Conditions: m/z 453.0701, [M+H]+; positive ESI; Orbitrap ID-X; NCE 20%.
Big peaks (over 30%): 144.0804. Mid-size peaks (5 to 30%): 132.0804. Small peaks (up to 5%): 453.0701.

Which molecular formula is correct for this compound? C20H21ClN2O4S2
2D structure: O=S1(=O)CC(NCCc2c[nH]c3ccccc23)C(S(=O)(=O)c2ccc(Cl)cc2)C1
